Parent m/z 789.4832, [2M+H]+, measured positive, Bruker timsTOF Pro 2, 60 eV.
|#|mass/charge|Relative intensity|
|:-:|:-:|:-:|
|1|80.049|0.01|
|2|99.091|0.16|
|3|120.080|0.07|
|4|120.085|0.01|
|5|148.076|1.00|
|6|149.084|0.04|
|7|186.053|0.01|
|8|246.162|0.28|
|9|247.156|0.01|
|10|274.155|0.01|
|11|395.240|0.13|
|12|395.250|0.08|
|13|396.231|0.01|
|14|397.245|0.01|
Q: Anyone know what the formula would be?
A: C23H30N4O2
Q: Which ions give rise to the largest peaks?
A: 246.162 C14H20N3O+; 148.076 C9H10NO+; 120.080 C8H10N+; 99.091 C5H11N2+
Q: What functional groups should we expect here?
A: amide, tertiary amine, aniline nitrogen, benzene ring, piperazine
Q: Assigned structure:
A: Cc1cccc(C)c1NC(=O)CN1CCN(C(=O)c2cccc(N(C)C)c2)CC1
